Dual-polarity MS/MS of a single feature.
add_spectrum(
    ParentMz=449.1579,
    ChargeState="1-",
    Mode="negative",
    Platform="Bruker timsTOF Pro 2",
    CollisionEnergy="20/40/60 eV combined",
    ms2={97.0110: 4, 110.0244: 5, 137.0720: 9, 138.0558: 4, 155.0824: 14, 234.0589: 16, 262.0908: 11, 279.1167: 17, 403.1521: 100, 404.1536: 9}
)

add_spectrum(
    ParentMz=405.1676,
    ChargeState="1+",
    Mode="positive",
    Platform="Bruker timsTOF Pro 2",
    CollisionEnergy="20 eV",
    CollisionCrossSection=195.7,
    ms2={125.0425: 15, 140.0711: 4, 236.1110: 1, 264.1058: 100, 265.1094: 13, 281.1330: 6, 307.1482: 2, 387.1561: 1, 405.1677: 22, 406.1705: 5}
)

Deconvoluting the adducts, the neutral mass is 404.1597 from 449.1579 as [M+HCOO]-, 404.1603 from 405.1676 as [M+H]+.
Formula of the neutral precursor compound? C21H28N2O2S2. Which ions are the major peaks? from the [M+H]+ precursor, 281.1330 C14H21N2O2S+, 264.1058 C14H18NO2S+, 140.0711 C7H10NO2+, 125.0425 C7H9S+. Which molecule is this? N1,N2-bis[1-(thiophen-2-yl)propan-2-yl]cyclopentane-1,2-dicarboxamide. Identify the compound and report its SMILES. C(C)(Cc1cccs1)NC(=O)C1CCCC1C(=O)NC(C)Cc1cccs1.
